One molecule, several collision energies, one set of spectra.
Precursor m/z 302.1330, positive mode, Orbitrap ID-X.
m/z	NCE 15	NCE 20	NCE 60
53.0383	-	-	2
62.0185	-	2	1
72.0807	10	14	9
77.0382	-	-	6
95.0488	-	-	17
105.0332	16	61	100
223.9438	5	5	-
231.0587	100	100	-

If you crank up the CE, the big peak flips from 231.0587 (C12H11N2OS+) to 105.0332 (C7H5O+).
Q: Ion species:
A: [M+H]+
Q: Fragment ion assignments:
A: 231.0587 C12H11N2OS+; 105.0332 C7H5O+; 72.0807 C4H10N+
Q: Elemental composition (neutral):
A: C16H19N3OS
Q: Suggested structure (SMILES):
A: Cc1nc(NC(=O)c2ccccc2)sc1CN1CCCC1
